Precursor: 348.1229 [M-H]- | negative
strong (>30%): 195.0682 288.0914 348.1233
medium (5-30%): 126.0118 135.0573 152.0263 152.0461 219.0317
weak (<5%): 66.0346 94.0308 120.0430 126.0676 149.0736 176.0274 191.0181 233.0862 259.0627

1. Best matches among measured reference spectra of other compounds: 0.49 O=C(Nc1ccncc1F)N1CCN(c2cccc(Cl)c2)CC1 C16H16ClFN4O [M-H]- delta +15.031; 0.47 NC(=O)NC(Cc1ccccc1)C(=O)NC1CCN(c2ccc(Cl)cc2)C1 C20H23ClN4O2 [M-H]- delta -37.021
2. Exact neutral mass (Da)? 349.1306
3. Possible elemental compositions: C16H20ClN5O2 (-1.1 ppm), C13H21ClFN5O3 (-4.4 ppm), C14H25ClN3O3P (-5.8 ppm), C12H23F4N3S2 (+9.2 ppm); 70 CHNOPSFCl formulas within 10 ppm
4. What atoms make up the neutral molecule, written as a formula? C16H20ClN5O2
5. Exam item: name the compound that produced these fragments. 1-[4-(3-chlorophenyl)piperazin-1-yl]-2-[4-(methoxymethyl)-1H-1,2,3-triazol-1-yl]ethan-1-one
6. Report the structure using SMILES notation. c1c(COC)nnn1CC(=O)N1CCN(c2cccc(Cl)c2)CC1
7. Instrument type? Bruker timsTOF Pro 2
8. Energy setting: 20 eV
9. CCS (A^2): 192.3
